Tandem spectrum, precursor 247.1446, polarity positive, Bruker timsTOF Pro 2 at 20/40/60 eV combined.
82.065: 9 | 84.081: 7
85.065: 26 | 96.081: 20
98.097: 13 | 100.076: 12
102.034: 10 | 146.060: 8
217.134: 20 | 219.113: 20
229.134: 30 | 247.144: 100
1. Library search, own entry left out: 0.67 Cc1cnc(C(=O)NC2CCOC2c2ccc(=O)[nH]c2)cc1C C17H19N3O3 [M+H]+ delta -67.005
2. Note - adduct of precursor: [M+H]+
3. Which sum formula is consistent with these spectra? C14H18N2O2
4. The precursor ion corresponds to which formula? C14H19N2O2+
5. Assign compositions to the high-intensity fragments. 229.134 C14H17N2O+; 219.113 C12H15N2O2+; 217.134 C13H17N2O+; 96.081 C6H10N+; 85.065 C5H9O+
6. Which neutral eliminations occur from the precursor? H2O (water) to 229.134; C2H4 (ethylene) to 219.113; CH2O (formaldehyde) to 217.134
7. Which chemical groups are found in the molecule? secondary amine; nitrile; benzene ring
8. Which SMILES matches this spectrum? CC1OCCC1NCCOc1ccc(C#N)cc1
